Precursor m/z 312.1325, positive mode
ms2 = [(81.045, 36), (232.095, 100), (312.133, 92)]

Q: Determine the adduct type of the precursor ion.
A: [M+H]+
Q: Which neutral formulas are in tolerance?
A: C10H22FN5OS2 (+0.8 ppm), C12H26ClN3S2 (-1.4 ppm), C15H16F3N3O (+2.2 ppm), C9H19ClFN7O2 (-6.6 ppm), C14H18FN3O4 (-9.4 ppm); 36 CHNOPSFCl formulas within 10 ppm
Q: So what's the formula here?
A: C15H16F3N3O
Q: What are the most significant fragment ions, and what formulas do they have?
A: 232.095 C11H13F3NO+
Q: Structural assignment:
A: FC(F)(F)c1ccc(C2CN(Cc3c[nH]cn3)CCO2)cc1
Q: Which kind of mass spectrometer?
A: Bruker timsTOF Pro 2
Q: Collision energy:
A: 20 eV
Q: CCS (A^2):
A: 173.4
